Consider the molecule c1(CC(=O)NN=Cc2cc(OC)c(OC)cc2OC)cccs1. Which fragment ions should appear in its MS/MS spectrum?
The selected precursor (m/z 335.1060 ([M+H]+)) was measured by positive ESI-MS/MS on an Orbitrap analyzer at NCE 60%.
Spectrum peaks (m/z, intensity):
97.010 / 100 (C5H5S+)
109.028 / 15
139.075 / 17 (C8H11O2+)
150.067 / 25 (C9H10O2+)
152.047 / 30 (C8H8O3+)
164.034 / 67
167.070 / 17 (C9H11O3+)
179.058 / 44 (C9H9NO3+)
